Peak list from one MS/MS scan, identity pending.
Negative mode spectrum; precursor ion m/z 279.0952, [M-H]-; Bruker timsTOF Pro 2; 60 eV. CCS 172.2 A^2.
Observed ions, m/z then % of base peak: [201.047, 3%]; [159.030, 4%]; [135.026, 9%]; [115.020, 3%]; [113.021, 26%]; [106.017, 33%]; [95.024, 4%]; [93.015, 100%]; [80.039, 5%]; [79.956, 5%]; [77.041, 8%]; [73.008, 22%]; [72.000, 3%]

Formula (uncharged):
C14H14F2N2O2
Groups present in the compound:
amide, benzene ring, aryl fluoride
Proposed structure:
N(C(=O)c1c(C)noc1C)C(C)c1ccc(F)cc1F
